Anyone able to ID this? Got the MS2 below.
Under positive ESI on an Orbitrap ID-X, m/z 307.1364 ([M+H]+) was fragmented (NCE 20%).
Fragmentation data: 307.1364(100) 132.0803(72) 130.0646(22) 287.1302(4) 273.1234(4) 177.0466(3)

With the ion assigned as [M+H]+, the free molecule has mass 307.1364 - 1.0073 = 306.1291.
Mass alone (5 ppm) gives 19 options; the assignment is C15H16F2N4O, error -0.3 ppm, RDBE 9.
Reading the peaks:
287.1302 C15H16FN4O+, loss of hydrogen fluoride (FH)
132.0803 C9H10N+, loss of C6H7F2N3O
130.0646 C9H8N+, loss of C6H9F2N3O
Our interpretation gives N-[cyclopropyl(pyridin-3-yl)methyl]-5-(difluoromethyl)-1-methyl-1H-pyrazole-3-carboxamide (C15H16F2N4O): Cn1nc(C(=O)NC(c2cccnc2)C2CC2)cc1C(F)F
